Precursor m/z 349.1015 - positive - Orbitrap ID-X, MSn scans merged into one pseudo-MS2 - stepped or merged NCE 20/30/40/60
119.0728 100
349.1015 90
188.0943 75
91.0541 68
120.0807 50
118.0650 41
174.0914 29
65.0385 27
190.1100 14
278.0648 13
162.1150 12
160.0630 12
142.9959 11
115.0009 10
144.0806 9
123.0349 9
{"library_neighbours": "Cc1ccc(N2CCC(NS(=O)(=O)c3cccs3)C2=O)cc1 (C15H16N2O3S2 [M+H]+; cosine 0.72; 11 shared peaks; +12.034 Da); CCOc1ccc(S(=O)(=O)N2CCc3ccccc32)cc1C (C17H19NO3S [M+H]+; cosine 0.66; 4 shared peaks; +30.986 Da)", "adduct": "[M+H]+", "neutral_mass": "348.0944", "formula": "C17H17FN2O3S", "precursor_ion": "C17H18FN2O3S+", "smiles": "Cc1ccc(N2CCC(NS(=O)(=O)c3cccc(F)c3)C2=O)cc1", "name": "3-FLUORO-N-[1-(4-METHYLPHENYL)-2-OXOPYRROLIDIN-3-YL]BENZENE-1-SULFONAMIDE"}
